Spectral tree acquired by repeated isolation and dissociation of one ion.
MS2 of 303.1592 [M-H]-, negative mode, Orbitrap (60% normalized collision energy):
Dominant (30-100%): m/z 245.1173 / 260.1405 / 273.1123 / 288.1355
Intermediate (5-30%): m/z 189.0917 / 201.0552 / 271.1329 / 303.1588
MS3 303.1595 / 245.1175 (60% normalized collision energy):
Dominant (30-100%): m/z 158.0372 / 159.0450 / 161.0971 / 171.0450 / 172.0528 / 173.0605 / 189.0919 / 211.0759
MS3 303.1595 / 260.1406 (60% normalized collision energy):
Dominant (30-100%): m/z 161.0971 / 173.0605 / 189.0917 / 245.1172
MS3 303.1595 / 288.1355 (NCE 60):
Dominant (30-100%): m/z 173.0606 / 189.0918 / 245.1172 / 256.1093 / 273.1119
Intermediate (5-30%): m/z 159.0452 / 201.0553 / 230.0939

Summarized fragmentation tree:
C18H23O4-, minus C3H6O gives C15H17O3-
C18H23O4-, minus C2H3O gives C16H20O3-
C18H23O4-, minus CH3 gives C17H20O4-
Formula: C18H24O4
Class: Prenol lipids / Diterpenoids
Np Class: Terpenoids / Diterpenoids / Podocarpane diterpenoids
Name: 2,6-dihydroxy-7-methoxy-1,1,4a-trimethyl-3,4,10,10a-tetrahydro-2H-phenanthren-9-one
Smiles: COc1cc2c(cc1O)C1(C)CCC(O)C(C)(C)C1CC2=O
